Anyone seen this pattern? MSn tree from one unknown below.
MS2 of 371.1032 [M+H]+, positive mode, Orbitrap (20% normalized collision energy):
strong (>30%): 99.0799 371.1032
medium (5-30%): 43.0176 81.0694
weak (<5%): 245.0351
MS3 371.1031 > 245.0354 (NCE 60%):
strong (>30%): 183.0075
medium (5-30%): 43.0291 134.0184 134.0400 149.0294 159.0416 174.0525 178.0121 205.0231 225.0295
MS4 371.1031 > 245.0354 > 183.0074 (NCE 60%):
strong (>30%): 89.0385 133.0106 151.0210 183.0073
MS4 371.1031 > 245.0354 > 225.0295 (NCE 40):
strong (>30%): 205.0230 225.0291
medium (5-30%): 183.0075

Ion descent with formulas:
C17H18F3N2O2S+ -(C7H10O2)-> C10H8F3N2S+ -(FH)-> C10H7F2N2S+
What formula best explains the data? C17H17F3N2O2S
Tentative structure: CC1(C(=O)Nc2nc(-c3cccc(C(F)(F)F)c3)cs2)CCOCC1
